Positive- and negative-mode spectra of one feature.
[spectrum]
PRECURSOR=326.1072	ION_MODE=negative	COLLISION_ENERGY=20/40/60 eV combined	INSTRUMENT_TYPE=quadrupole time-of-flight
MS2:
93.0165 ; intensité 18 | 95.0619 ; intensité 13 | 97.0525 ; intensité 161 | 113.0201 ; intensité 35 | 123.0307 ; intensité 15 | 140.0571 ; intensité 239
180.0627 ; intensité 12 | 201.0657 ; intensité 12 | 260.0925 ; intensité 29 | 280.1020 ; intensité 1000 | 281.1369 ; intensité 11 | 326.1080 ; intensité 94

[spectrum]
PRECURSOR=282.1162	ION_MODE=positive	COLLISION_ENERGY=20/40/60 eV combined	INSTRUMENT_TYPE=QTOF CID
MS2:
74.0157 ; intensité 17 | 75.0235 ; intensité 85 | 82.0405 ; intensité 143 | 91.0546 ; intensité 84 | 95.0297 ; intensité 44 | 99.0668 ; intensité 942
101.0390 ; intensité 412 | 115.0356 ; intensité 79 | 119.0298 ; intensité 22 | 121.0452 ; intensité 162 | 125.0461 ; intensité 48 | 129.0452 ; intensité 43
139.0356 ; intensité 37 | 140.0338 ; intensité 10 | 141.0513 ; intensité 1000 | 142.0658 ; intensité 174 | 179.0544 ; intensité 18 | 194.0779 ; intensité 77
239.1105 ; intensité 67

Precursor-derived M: 281.1090 from 326.1072 as [M+HCOO]-, 281.1089 from 282.1162 as [M+H]+.
Question: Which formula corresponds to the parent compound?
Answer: C12H13F2N5O
Question: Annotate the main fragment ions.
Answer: from the [M+H]+ precursor, 141.0513 C8H7F2+; 121.0452 C8H6F+; 101.0390 C8H5+; 99.0668 C3H7N4+; 82.0405 C3H4N3+
Question: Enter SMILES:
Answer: CC(c1ccc(F)c(F)c1)n1cc(CNC(N)=O)nn1
Question: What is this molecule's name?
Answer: ({1-[1-(3,4-difluorophenyl)ethyl]-1H-1,2,3-triazol-4-yl}methyl)urea
